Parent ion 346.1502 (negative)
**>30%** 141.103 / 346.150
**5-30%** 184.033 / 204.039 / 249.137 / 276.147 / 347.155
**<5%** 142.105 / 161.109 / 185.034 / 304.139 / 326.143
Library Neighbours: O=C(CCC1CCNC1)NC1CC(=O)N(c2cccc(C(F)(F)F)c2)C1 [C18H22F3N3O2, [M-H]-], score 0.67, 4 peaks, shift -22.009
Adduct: [M-H]-
Neutral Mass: 347.1569
Candidate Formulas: C14H20F3N5O2 (+1.6 ppm), C12H25N7OS2 (+3.7 ppm), C17H27F2NS2 (+6.3 ppm), C13H28Cl2FN3O2 (+9.3 ppm); 50 CHNOPSFCl formulas within 10 ppm
Formula: C14H20F3N5O2
Smiles: CC(=O)N1CCCN(C(=O)NC(c2cnn(C)c2)C(F)(F)F)CC1
Name: 4-acetyl-N-[2,2,2-trifluoro-1-(1-methyl-1H-pyrazol-4-yl)ethyl]-1,4-diazepane-1-carboxamide
Instrument: Bruker timsTOF Pro 2
Collision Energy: 20 eV
Ccs: 174.8
